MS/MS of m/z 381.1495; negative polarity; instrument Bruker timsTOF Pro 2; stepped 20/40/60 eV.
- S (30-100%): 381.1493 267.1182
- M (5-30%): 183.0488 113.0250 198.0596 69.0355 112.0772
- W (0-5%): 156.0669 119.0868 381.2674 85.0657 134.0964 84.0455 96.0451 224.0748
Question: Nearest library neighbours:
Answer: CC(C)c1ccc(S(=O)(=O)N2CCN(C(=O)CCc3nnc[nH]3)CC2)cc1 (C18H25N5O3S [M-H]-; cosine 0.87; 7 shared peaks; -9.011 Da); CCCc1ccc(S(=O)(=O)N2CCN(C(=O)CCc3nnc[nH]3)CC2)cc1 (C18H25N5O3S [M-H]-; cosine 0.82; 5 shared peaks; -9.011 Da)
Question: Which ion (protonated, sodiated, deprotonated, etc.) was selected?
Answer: [M-H]-
Question: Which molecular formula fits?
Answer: C18H26N2O5S
Question: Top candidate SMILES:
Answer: C(CCC(=O)N1CCN(S(=O)(=O)c2ccc(C(C)C)cc2)CC1)C(=O)O
